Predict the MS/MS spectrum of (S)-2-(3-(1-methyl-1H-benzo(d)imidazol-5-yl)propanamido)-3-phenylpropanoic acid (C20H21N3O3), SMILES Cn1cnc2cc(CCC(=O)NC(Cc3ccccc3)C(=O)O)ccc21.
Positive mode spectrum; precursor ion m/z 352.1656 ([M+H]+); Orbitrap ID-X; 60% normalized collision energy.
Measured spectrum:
205.0974 = 5, 187.0868 = 21 C11H11N2O+, 160.0996 = 3 C10H12N2+, 159.0918 = 13 C10H11N2+, 146.0838 = 3 C9H10N2+, 145.0761 = 100 C9H9N2+, 120.0809 = 11 C8H10N+
